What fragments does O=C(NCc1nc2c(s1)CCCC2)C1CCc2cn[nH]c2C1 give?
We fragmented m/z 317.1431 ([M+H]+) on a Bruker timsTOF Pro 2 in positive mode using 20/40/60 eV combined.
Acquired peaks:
77.0395 5
80.0501 2 C5H6N+
94.0658 12 C6H8N+
111.0270 6
112.0319 3
118.0656 2
121.0766 45 C7H9N2+
152.0534 100 C8H10NS+
166.0984 2 C8H12N3O+
169.0800 10 C8H13N2S+
317.1435 71 C16H21N4OS+
Ion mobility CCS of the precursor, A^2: 177.1
